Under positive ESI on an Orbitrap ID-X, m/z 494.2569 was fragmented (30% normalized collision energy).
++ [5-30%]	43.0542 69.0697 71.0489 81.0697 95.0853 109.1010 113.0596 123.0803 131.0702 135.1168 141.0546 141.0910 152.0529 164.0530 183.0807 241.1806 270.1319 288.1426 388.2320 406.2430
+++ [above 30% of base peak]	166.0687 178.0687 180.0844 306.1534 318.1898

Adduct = [M+H]+
Neutral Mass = 493.2498
Formula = C26H39NO6S
Class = Macrolides and analogues / Epothilones and analogues
Smiles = CC(=Cc1csc(C)n1)C1CC2OC2CCCC(C)C(O)C(C)C(=O)C(C)(C)C(O)CC(=O)O1
Name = Epothilone A
